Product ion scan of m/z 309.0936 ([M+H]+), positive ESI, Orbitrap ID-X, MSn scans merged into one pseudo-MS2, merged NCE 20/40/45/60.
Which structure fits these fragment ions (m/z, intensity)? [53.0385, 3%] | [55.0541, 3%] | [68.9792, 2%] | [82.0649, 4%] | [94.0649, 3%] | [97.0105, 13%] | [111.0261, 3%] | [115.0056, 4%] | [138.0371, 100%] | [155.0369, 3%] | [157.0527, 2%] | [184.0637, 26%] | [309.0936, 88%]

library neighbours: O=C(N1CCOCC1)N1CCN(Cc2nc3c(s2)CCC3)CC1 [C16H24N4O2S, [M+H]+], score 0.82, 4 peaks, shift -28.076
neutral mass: 308.0862
candidate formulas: C14H17ClN4S (+0.3 ppm), C9H14F2N6O2S (-1.2 ppm), C11H18ClFN4OS (-3.5 ppm), C10H15F2N4O3P (+4.3 ppm), C12H16N6S2 (-4.7 ppm); 27 CHNOPSFCl formulas within 5 ppm
formula: C14H17ClN4S
smiles: c1nn(CC2CN(Cc3nc4c(s3)CCC4)C2)cc1Cl
